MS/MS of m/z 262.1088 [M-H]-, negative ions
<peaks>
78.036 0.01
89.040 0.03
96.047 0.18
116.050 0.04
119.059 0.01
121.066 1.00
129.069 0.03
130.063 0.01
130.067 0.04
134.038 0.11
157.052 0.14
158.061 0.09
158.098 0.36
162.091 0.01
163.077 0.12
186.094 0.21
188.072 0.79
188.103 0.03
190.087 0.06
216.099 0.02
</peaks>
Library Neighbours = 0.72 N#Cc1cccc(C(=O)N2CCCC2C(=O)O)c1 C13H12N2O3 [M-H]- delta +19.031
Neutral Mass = 263.1158
Formula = C14H17NO4
Rdbe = 7
Smiles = C1CC(C(=O)O)N(C(=O)c2ccc(COC)cc2)C1
Instrument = Bruker timsTOF Pro 2
Collision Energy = 40 eV
Ccs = 167.5
